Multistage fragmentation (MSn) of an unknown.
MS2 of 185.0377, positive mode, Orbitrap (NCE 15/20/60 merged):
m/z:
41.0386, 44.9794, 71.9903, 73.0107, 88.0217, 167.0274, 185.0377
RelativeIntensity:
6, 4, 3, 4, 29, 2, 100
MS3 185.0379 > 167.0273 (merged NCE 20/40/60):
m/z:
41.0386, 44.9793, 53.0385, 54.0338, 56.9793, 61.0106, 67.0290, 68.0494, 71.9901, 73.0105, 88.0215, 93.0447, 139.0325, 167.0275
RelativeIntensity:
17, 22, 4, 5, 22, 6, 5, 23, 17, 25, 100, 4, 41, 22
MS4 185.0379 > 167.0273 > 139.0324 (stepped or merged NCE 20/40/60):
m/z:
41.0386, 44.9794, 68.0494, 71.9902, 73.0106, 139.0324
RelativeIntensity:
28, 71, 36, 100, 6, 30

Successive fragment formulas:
C7H9N2O2S+ -(H2O)-> C7H7N2OS+ -(CO)-> C6H7N2S+
{"adduct": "[M+H]+", "formula": "C7H8N2O2S", "smiles": "OC(=O)c1csc(NC2CC2)n1"}
